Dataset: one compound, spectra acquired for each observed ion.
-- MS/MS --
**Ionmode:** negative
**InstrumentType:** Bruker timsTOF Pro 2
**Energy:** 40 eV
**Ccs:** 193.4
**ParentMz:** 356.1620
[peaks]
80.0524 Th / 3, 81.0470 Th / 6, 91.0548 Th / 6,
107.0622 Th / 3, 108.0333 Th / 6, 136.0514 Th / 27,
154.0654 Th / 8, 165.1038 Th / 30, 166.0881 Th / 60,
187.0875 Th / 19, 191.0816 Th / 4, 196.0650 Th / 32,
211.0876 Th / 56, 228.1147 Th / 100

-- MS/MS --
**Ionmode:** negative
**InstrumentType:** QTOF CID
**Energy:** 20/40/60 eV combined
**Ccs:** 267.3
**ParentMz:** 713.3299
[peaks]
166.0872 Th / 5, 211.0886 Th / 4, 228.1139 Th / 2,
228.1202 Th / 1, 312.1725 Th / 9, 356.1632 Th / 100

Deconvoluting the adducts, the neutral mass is 357.1693 from 356.1620 as [M-H]-; 357.1686 from 713.3299 as [2M-H]-.
FORMULA: C19H23N3O4
FRAGMENTS: from the [M-H]- precursor, 228.1147 C13H14N3O-, 211.0876 C13H11N2O-, 196.0650 C12H8N2O-, 166.0881 C9H12NO2-, 165.1038 C9H13N2O-
SMILES: Cc1c(C(=O)N(CC(=O)O)Cc2ccccc2)cnn1C1CCOCC1
